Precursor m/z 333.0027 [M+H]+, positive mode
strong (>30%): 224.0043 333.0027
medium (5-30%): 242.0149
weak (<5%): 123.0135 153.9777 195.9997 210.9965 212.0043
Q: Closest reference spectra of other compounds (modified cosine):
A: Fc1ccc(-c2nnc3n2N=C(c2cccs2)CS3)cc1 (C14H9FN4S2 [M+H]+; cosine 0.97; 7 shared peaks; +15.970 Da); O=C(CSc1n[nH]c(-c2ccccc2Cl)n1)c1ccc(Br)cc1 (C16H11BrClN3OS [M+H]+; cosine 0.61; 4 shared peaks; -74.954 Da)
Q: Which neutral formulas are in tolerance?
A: C14H9ClN4S2 (-0.9 ppm), C8H10F2N2O6S2 (+1.8 ppm), C9H6F2N6O2S2 (-2.3 ppm), C11H10ClFN4OS2 (-4.3 ppm); 54 CHNOPSFCl formulas within 5 ppm
Q: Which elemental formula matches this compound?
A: C14H9ClN4S2
Q: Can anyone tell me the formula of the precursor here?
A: C14H10ClN4S2+
Q: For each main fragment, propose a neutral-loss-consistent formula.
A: 224.0043 C9H7ClN3S+; 212.0043 C8H7ClN3S+
Q: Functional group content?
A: thioether; benzene ring; thiophene; aryl chloride
Q: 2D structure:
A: Clc1ccccc1-c1nnc2n1N=C(c1cccs1)CS2
Q: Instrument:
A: Orbitrap ID-X
Q: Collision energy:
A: NCE 20%
